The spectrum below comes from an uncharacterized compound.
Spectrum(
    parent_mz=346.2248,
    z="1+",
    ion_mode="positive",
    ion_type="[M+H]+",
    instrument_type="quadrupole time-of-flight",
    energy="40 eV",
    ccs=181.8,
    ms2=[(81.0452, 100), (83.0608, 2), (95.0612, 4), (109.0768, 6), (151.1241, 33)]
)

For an [M+H]+ ion, the uncharged species has mass 346.2248 - 1.0073 = 345.2175 Da.
17 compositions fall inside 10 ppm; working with C18H27N5O2 (+3.0 ppm; RDBE 8).
Fragments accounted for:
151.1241 C9H15N2+, loss of C9H13N3O2
109.0768 C6H9N2+, loss of C12H19N3O2
95.0612 C5H7N2+, loss of C13H21N3O2
81.0452 C4H5N2+, loss of C14H23N3O2
Annotated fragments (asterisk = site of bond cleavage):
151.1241 *Cc1ccn(C(CC)CC)n1
81.0452 *Cc1ccn(*)n1
Pretty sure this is CCC(CC)n1ccc(CN2CC3COCC3(c3nnc(C)o3)C2)n1 - formula checks out as C18H27N5O2.
Stereochemical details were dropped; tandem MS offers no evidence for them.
